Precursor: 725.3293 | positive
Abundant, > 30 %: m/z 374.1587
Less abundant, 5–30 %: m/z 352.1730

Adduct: [2M+Na]+
Formula: C19H21N5O2
Fragments: 374.1587 C19H21N5NaO2+
Instrument: Bruker timsTOF Pro 2
Collision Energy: 20 eV
Ccs: 270.7
